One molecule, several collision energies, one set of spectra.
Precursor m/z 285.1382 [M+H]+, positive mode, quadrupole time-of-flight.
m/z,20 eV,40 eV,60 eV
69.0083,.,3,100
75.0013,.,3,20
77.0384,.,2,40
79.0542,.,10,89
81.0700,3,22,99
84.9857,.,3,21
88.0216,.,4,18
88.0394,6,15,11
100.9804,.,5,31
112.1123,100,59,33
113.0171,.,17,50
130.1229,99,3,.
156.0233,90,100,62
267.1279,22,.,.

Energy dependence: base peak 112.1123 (C7H14N+) at low CE -> 69.0083 (C2HN2O+) at high CE.
Question: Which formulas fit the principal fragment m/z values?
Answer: 267.1279 C12H19N4OS+, 156.0233 C5H6N3OS+, 130.1229 C7H16NO+, 113.0171 C4H5N2S+, 112.1123 C7H14N+, 84.9857 C2HN2S+, 81.0700 C6H9+, 79.0542 C6H7+
Question: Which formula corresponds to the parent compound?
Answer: C12H20N4O2S
Question: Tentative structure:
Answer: CCc1nnc(NC(=O)N(C)CC2(O)CCCC2)s1
Question: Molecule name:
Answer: 3-(5-ethyl-1,3,4-thiadiazol-2-yl)-1-[(1-hydroxycyclopentyl)methyl]-1-methylurea
